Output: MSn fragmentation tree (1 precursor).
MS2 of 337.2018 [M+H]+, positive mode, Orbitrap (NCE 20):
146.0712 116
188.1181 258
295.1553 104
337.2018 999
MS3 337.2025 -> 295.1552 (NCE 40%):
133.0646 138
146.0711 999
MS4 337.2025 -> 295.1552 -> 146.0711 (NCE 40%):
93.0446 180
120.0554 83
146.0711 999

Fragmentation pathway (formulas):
C20H25N4O+ -(C3H6)-> C17H19N4O+ -(C9H11NO)-> C8H8N3+
{"formula": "C20H24N4O", "smiles": "Cc1cc(C)cc(C(=O)NCCc2nc3cccnc3n2C(C)C)c1", "name": "3,5-DIMETHYL-N-{2-[3-(PROPAN-2-YL)-3H-IMIDAZO[4,5-B]PYRIDIN-2-YL]ETHYL}BENZAMIDE"}
